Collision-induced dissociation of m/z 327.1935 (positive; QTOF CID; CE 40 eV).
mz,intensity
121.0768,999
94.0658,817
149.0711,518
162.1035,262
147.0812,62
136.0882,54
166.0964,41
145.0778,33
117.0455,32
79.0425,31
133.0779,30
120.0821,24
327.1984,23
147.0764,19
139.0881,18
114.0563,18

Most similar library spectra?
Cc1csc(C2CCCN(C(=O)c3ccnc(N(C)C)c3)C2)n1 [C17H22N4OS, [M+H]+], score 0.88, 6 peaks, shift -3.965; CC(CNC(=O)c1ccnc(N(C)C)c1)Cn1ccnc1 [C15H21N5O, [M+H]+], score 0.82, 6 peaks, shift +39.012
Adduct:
[M+H]+
Neutral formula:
C17H22N6O
Fragment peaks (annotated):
162.1035 C9H12N3+; 149.0711 C8H9N2O+; 136.0882 C7H10N3+; 121.0768 C7H9N2+; 94.0658 C6H8N+
Propose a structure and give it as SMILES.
CN(C)c1cc(C(=O)N2CCCC(c3ccnc(N)n3)C2)ccn1
